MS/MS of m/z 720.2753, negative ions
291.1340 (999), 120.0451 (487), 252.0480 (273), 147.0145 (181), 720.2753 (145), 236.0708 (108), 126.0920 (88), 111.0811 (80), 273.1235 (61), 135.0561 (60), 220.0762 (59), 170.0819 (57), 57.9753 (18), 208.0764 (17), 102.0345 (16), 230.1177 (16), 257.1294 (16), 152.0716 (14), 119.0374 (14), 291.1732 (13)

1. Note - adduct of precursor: [M-H]-
2. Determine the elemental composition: C41H43N3O7S
3. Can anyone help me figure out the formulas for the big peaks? 291.1340 C15H19N2O4-; 252.0480 C15H10NOS-; 120.0451 C7H6NO-
4. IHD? 22
5. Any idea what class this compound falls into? Organoheterocyclic compounds > Azoles > Oxazoles
6. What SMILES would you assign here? O=C(CCCCCCC(=O)Nc1ccc(C2OC(CSc3nc(-c4ccccc4)c(-c4ccccc4)o3)CC(c3ccc(CO)cc3)O2)cc1)NO
7. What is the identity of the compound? Tubacin
8. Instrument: Orbitrap ID-X
9. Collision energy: NCE 20/30/60 merged
